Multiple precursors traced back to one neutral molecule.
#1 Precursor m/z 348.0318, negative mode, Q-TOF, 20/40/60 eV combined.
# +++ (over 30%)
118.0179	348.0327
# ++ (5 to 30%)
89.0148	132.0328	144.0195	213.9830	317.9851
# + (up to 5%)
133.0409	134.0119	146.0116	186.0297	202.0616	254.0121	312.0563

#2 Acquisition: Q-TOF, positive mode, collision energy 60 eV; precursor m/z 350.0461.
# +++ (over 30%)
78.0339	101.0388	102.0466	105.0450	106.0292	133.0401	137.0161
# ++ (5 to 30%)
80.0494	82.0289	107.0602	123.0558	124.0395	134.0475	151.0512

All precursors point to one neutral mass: 349.0391 from 348.0318 as [M-H]-, 349.0388 from 350.0461 as [M+H]+.
formula	C16H13Cl2N3O2
fragments	from the [M-H]- precursor, 317.9851 C14H6Cl2N3O2-; 312.0563 C16H11ClN3O2-; 213.9830 C9H6Cl2NO-; 144.0195 C7H2N3O-; 89.0148 C5HN2-
smiles	Cc1noc2ncc(C(=O)NC(C)c3ccc(Cl)cc3Cl)cc12
